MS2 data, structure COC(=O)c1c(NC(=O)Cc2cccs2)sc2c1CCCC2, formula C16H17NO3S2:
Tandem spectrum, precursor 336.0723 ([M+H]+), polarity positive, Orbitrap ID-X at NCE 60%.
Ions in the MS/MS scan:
weak (0-5%) at m/z 210.0584 [C10H12NO2S+], 163.0211 [C9H7OS+], 135.0262 [C8H7S+], 125.0418 [C7H9S+].
medium (5-30%) at m/z 212.0741 [C10H14NO2S+], 206.0271 [C10H8NO2S+], 192.0477 [C10H10NOS+], 153.0367 [C8H9OS+], 152.0527 [C8H10NS+].
strong (30-100%) at m/z 180.0478 [C9H10NOS+], 97.0105 [C5H5S+].
